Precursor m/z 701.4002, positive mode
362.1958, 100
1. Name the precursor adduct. [2M+Na]+
2. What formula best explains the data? C19H25N5O
3. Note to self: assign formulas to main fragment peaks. 362.1958 C19H25N5NaO+
4. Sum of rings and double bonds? 10
5. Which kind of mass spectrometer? Bruker timsTOF Pro 2
6. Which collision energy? 20/40/60 eV combined
7. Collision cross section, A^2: 289.6
